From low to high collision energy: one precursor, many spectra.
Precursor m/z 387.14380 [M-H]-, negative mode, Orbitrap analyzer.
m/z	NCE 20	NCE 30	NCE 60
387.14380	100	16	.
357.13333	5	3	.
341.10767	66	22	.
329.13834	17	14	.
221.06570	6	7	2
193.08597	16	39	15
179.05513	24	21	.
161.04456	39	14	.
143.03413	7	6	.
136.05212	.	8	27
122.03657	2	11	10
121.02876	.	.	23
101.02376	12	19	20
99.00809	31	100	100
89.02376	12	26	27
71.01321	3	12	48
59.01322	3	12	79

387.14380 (C21H23O7-) rules the low-energy spectrum, and 99.00809 (C4H3O3-) rules the high-energy one.
So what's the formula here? C21H24O7. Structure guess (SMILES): COc1cc(CC2(O)C(=O)OCC2Cc2ccc(OC)c(OC)c2)ccc1O. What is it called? Trachelogenin. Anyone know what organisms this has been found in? Ipomoea cairica, Trachelospermum axillare, Trachelospermum asiaticum and others.
